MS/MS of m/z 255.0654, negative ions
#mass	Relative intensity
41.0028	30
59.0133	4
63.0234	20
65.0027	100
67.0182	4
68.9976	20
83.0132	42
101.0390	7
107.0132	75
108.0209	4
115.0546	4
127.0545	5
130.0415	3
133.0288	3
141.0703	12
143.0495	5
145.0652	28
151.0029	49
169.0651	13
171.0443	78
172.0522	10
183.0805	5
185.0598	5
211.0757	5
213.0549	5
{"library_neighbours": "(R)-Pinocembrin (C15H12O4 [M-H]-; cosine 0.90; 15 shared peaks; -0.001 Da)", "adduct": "[M-H]-", "neutral_mass": "256.0736", "candidate_formulas": "C10H13ClN4O2 (-0.1 ppm), C16H13FS (+1.9 ppm), C15H12O4 (-3.4 ppm), C6H14FN4O4P (-3.9 ppm); 15 CHNOPSFCl formulas within 5 ppm", "formula": "C15H12O4", "fragments": "211.0757 C14H11O2-, 151.0029 C7H3O4-, 133.0288 C8H5O2-, 115.0546 C9H7-, 108.0209 C6H4O2-, 107.0132 C6H3O2-, 101.0390 C8H5-, 63.0234 C5H3-", "smiles": "O=C(C=Cc1ccccc1)c1c(O)cc(O)cc1O", "name": "Pinocembrin chalcone", "reported_from": "Populus szechuanica, Populus laurifolia, Piper lanceifolium and 20 more", "instrument": "Orbitrap ID-X", "collision_energy": "NCE 60"}
